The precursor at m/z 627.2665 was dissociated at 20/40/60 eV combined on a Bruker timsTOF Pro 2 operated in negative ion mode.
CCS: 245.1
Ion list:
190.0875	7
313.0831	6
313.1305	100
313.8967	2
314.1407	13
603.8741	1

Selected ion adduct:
[2M-H]-
Parent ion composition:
C32H35N8O6-
What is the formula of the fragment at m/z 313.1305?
C16H17N4O3-
What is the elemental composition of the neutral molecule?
C16H18N4O3
Which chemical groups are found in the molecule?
amide; lactam; phenol; benzene ring; pyrazole
Structural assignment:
Cn1cc(N2CC(C(=O)Nc3cccc(O)c3)CCC2=O)cn1
